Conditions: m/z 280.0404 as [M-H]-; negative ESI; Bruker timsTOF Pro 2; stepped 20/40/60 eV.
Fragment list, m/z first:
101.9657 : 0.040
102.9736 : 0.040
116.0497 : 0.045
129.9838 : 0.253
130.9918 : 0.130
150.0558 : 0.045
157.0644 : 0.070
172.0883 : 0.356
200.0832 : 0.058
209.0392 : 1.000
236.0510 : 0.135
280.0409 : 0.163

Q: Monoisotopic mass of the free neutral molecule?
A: 281.0470
Q: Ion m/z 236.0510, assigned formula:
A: C10H10N3O2S-
Q: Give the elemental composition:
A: C11H11N3O4S
Q: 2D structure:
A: CN(c1ccccc1C(=O)O)S(=O)(=O)c1cn[nH]c1
